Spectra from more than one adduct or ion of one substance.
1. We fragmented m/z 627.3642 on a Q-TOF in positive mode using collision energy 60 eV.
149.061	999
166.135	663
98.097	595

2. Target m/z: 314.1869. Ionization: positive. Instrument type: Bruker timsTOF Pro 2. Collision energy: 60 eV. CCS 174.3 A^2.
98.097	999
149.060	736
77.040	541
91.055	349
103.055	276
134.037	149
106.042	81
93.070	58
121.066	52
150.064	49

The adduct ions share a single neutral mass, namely 313.1785 from 627.3642 as [2M+H]+; 313.1796 from 314.1869 as [M+H]+.
Provide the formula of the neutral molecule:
C18H23N3O2
For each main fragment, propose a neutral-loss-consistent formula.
from the [2M+H]+ precursor, 166.135 C9H16N3+, 149.061 C9H9O2+, 98.097 C6H12N+
Elucidated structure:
CCc1ccc(C(=O)N2CCC(Cn3cccn3)CC2)c(O)c1
